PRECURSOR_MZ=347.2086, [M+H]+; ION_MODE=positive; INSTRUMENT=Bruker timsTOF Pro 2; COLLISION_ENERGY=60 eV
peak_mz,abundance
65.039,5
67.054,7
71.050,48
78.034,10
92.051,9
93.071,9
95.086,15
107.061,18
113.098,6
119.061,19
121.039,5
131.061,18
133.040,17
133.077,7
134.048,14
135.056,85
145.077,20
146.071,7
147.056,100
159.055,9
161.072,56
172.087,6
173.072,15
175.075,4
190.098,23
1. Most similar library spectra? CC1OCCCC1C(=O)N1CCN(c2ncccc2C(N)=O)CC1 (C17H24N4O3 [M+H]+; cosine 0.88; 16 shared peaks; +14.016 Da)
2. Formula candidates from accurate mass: C10H28ClFN8O2 (+1.6 ppm), C18H26N4O3 (+2.4 ppm), C18H29ClF2N2 (+7.5 ppm), C23H26N2O (-9.2 ppm); 26 CHNOPSFCl formulas within 10 ppm
3. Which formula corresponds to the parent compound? C18H26N4O3
4. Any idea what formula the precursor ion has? C18H27N4O3+
5. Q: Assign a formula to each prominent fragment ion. 161.072 C9H9N2O+; 147.056 C8H7N2O+; 135.056 C7H7N2O+
6. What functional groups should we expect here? amide; pyridine; piperazine
7. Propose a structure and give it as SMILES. CCC1OCCCC1C(=O)N1CCN(c2ncccc2C(N)=O)CC1
